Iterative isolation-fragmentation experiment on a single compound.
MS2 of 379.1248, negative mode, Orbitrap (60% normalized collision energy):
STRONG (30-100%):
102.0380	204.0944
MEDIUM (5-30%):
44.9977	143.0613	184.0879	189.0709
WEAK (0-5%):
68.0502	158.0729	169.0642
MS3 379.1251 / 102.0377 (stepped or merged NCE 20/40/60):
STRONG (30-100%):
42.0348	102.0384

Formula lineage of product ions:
C17H20FN4O3S-, minus C13H12FN3O3 gives C4H8NS-
{"adduct": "[M+HCOO]-", "formula": "C16H19FN4OS", "smiles": "Fc1cc(NC(=O)N2CCSCC2)ccc1-n1nc(C)cc1C"}
